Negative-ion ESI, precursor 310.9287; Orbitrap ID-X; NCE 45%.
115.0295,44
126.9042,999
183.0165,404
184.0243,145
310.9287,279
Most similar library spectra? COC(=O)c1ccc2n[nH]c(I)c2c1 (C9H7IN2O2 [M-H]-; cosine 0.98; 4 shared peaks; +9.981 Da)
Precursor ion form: [M-H]-
Anyone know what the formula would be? C8H4F3IN2
Give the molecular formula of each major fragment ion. 184.0243 C8H3F3N2-, 183.0165 C8H2F3N2-, 126.9042 I-
Are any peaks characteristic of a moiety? 126.9042 = iodide
Substructures: benzene ring; pyrazole; trifluoromethyl
Output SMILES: FC(F)(F)c1ccc2c(I)[nH]nc2c1
Record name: 3-Iodo-6-(trifluoromethyl)-1H-indazole
